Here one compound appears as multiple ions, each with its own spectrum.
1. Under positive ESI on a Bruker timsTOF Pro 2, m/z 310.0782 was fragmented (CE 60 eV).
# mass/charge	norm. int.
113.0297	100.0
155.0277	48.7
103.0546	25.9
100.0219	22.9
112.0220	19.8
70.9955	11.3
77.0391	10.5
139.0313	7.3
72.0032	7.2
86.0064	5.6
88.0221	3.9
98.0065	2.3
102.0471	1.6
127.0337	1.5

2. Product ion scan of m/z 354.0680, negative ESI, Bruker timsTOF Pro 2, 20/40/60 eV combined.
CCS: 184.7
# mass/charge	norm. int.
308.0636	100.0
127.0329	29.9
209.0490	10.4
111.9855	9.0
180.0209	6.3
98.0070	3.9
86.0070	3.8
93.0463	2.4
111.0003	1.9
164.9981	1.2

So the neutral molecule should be 309.0709 from 310.0782 as [M+H]+, 309.0698 from 354.0680 as [M+HCOO]-.
Formula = C14H16ClN3OS
Fragments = from the [M+H]+ precursor, 155.0277 C6H7N2OS+; 113.0297 C5H7NS+; 112.0220 C5H6NS+; 103.0546 C8H7+; 100.0219 C4H6NS+
Smiles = Cc1ncc(CNC(=O)NC(C)c2ccc(Cl)cc2)s1
Name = 1-[(1S)-1-(4-chlorophenyl)ethyl]-3-[(2-methyl-1,3-thiazol-5-yl)methyl]urea
